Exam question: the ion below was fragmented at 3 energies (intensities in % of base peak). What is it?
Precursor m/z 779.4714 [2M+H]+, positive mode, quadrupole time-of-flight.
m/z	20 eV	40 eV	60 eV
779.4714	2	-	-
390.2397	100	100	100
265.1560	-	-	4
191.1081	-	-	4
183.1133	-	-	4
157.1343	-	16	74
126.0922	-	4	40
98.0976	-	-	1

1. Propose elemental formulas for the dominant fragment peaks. 390.2397 C21H32N3O4+; 157.1343 C8H17N2O+; 126.0922 C7H12NO+
2. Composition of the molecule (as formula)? C21H31N3O4
3. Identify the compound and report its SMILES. CN(C(=O)NCC(C)(C)c1ccc2c(c1)OCCO2)C1CCN2CCOC1C2
